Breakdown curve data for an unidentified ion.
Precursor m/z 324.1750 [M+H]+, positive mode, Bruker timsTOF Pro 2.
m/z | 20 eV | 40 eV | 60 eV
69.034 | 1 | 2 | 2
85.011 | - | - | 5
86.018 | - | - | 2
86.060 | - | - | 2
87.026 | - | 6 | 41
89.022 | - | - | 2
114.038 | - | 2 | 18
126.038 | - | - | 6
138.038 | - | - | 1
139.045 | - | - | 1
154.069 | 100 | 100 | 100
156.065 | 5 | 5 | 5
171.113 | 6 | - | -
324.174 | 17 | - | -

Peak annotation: 154.069 C8H12NS+; 114.038 C5H8NS+
Best-fit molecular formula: C16H25N3O2S
Report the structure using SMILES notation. Cc1nc(C(C)(C)NC(=O)CCCNC(=O)C2CC2)sc1C
